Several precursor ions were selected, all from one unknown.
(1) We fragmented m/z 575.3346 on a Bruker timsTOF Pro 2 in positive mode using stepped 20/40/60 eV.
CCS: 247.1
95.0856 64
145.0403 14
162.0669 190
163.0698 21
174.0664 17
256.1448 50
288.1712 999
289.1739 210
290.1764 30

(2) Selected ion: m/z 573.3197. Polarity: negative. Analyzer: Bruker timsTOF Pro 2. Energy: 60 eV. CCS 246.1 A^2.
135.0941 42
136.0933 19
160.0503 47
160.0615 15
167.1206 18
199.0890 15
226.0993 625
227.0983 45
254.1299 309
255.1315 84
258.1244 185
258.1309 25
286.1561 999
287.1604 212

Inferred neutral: 287.1637 from 575.3346 as [2M+H]+, 287.1635 from 573.3197 as [2M-H]-
Q: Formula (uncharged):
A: C16H21N3O2
Q: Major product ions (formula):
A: from the [2M-H]- precursor, 286.1561 C16H20N3O2-, 258.1244 C14H16N3O2-, 254.1299 C15H16N3O-, 226.0993 C13H12N3O-, 160.0503 C8H6N3O-
Q: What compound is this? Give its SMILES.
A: C1CCC1(CCOC)CNc1nc2ccccc2c(=O)[nH]1
